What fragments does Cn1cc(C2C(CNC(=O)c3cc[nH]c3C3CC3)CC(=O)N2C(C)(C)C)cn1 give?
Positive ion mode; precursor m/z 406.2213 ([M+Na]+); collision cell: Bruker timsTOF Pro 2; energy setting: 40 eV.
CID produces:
|mz|Relative|ion|
|-----|-----|-----|
|185.0680|34|C9H10N2NaO+|
|243.0964|28||
|350.1587|287|C17H21N5NaO2+|
|406.2223|999|C21H29N5NaO2+|
